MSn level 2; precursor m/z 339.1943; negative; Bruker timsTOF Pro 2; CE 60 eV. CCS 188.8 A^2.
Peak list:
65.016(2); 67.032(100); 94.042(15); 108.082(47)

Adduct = [M-H]-
Formula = C18H24N6O
Fragments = 94.042 C4H4N3-; 67.032 C3H3N2-
Smiles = O=C(NCC1CCCN1c1cccnn1)c1ccnn1C1CCCC1
Name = 1-cyclopentyl-N-{[1-(pyridazin-3-yl)pyrrolidin-2-yl]methyl}-1H-pyrazole-5-carboxamide
